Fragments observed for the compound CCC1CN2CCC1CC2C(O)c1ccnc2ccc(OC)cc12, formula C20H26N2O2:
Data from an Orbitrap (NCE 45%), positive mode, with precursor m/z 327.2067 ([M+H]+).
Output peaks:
# MZ	int
55.054	0.377
83.085	0.096
84.081	0.072
110.096	0.133
124.112	0.075
126.128	0.072
136.112	0.095
160.076	0.384
168.138	0.102
172.076	0.183
184.076	0.268
186.091	0.263
198.091	0.143
227.118	0.156
253.134	0.157
266.154	0.081
280.169	0.075
281.165	0.134
309.196	0.674
327.207	1.000
